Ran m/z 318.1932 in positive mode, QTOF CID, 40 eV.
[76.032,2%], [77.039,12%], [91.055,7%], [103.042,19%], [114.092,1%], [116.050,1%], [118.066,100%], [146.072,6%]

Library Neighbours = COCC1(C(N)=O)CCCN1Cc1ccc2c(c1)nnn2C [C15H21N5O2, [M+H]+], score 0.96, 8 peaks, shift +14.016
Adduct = [M+H]+
Formula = C16H23N5O2
Precursor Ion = C16H24N5O2+
Rdbe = 8
Smiles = CNC(=O)C1(COC)CCCN1Cc1ccc2c(c1)nnn2C
Name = 2-(methoxymethyl)-N-methyl-1-[(1-methyl-1H-1,2,3-benzotriazol-5-yl)methyl]pyrrolidine-2-carboxamide
